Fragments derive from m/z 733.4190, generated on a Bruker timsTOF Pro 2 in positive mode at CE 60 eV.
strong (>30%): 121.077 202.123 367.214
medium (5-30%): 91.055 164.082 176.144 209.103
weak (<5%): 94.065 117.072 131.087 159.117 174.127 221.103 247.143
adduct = [2M+H]+
neutral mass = 366.2056
formula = C21H26N4O2
fragments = 367.214 C21H27N4O2+, 202.123 C13H16NO+, 176.144 C12H18N+, 121.077 C7H9N2+, 91.055 C7H7+
smiles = C1(C)CCN(C(=O)C(=O)NC2CCc3cn[nH]c3C2)CC1c1ccccc1
